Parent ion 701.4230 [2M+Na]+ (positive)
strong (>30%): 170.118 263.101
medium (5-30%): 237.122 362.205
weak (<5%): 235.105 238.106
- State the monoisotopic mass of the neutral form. 339.2158
- Suggest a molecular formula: C17H29N3O4
- Note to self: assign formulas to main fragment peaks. 263.101 C11H16N2NaO4+; 237.122 C10H18N2NaO3+; 170.118 C9H16NO2+
- Identify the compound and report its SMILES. CCOC(=O)C1CCCN(CC(=O)NC(=O)NC2CCCCC2)C1
- Instrument: Bruker timsTOF Pro 2
- Energy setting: 60 eV
- CCS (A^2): 283.9
